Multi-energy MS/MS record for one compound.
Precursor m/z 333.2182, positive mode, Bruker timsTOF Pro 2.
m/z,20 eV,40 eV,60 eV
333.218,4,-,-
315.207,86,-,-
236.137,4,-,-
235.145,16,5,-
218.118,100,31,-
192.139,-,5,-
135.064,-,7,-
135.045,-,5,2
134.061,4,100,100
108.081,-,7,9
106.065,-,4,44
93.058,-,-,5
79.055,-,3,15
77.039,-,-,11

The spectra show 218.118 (C13H16NO2+) as the strongest signal at low energy, with 134.061 (C8H8NO+) taking its place at high energy.
What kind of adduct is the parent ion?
[M+H]+
Molecular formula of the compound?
C19H28N2O3
Q: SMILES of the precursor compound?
Cc1cc(C(=O)NCCC2(O)CCC2)ccc1NC(=O)CC(C)C
